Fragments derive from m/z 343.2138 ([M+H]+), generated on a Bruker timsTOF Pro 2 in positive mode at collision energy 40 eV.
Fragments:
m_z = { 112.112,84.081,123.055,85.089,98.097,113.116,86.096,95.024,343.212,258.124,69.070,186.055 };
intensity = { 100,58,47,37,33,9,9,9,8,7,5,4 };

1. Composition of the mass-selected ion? C19H27N4O2+
2. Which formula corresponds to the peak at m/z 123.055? C6H7N2O+
3. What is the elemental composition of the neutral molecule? C19H26N4O2
4. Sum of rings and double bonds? 9
5. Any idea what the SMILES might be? CCn1cc(C(=O)Nc2ccc(OCCN3CCC(C)C3)cc2)cn1
